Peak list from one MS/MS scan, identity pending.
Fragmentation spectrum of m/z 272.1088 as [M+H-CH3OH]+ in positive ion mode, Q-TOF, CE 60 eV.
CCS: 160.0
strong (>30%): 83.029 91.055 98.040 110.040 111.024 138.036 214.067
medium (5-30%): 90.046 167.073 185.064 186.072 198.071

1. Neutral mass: 303.1271
2. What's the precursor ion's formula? C16H15FNO2+
3. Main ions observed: 214.067 C13H9FNO+; 138.036 C7H5FNO+; 110.040 C6H5FN+; 91.055 C7H7+; 83.029 C5H4F+
4. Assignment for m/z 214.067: C13H9FNO+
5. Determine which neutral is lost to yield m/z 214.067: C3H6O
6. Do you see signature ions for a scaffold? 91.055 = benzyl/tropylium
7. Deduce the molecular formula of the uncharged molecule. C17H18FNO3
8. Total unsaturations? 9
9. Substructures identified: amide, methoxy, benzene ring, aryl fluoride
10. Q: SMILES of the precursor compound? CCOc1ccc(F)cc1NC(=O)C(OC)c1ccccc1
11. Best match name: N-(2-ethoxy-5-fluorophenyl)-2-methoxy-2-phenylacetamide
